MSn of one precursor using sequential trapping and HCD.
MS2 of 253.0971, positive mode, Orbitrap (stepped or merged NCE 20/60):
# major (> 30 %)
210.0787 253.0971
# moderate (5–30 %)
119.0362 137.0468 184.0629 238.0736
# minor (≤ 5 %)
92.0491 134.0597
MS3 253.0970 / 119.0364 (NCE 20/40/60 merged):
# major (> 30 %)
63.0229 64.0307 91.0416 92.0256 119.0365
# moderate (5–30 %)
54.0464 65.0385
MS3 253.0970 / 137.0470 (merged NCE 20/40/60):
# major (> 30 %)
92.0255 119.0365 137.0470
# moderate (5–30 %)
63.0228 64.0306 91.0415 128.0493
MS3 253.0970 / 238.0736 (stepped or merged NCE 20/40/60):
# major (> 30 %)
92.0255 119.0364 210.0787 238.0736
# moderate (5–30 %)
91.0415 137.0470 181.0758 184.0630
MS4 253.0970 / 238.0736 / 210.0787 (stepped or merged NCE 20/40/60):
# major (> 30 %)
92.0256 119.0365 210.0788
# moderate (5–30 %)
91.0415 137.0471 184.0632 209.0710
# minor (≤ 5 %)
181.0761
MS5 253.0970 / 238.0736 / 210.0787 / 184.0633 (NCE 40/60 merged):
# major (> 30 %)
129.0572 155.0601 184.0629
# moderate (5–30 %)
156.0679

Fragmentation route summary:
C15H13N2O2+, minus CH3 gives C14H10N2O2+, minus CO gives C13H10N2O+, minus C2H2 gives C11H8N2O+
Which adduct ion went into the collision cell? [M+H]+
Assigned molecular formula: C15H12N2O2
Tentative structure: COc1cccc(-c2nc(=O)c3ccccc3[nH]2)c1
Proper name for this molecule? 2-(3-methoxyphenyl)quinazolin-4(3H)-one
